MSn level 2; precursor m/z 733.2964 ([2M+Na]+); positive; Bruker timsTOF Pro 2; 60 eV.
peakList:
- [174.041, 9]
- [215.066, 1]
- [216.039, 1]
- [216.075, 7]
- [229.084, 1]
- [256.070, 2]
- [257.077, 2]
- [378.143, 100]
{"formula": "C19H21N3O4", "groups": "amide, benzene ring, pyrrolidine", "smiles": "Cc1ccc(OCC(=O)N2CC3CC2C3c2ocnc2C(N)=O)cc1C"}
